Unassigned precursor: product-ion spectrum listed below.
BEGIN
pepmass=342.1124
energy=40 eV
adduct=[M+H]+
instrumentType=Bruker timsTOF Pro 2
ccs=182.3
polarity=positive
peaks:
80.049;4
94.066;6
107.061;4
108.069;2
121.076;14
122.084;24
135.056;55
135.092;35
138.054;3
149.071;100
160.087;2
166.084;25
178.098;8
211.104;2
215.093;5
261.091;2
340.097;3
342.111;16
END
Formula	C17H16ClN5O
Smiles	CN(C)c1ccc(C(=O)Nc2cnn(-c3ccccc3Cl)c2)cn1
Name	N-[1-(2-chlorophenyl)-1H-pyrazol-4-yl]-6-(dimethylamino)pyridine-3-carboxamide
